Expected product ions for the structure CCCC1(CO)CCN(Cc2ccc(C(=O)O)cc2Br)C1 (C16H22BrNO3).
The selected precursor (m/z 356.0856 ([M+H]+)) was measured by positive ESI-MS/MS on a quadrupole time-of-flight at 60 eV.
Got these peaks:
184.9606 = 100.0 C7H6BrO+, 212.9554 = 38.6 C8H6BrO2+, 106.0423 = 9.3 C7H6O+, 78.0468 = 6.9 C6H6+, 105.0351 = 4.0 C7H5O+, 77.0391 = 3.4 C6H5+, 134.0368 = 3.1 C8H6O2+, 90.0467 = 2.0 C7H6+
Collision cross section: 175.3
